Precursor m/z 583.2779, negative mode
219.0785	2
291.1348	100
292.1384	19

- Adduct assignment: [2M-H]-
- neutral_monoisotopic_mass: 292.1423
- Which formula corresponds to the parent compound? C15H20N2O4
- PRECURSOR_FORMULA: C30H39N4O8-
- For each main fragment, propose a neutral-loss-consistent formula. 291.1348 C15H19N2O4-
- Contained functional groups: amide; pyridine; piperidine
- Molecular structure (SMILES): O=C(c1cc(O)cc(O)n1)N1CCCC(OCC2CC2)C1
- Which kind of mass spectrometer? Bruker timsTOF Pro 2
- CE: 40 eV
- Collision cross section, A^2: 232.2
